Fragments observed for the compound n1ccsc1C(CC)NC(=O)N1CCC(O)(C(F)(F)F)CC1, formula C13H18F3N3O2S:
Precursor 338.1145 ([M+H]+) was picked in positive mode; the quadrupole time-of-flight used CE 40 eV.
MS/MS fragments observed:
large	126.038
medium	98.006 [C4H4NS+] 169.044 170.079 [C6H11F3NO+]
small	128.033 132.062 [C6H8F2N+] 152.069 [C6H9F3N+] 196.058 [C7H9F3NO2+]
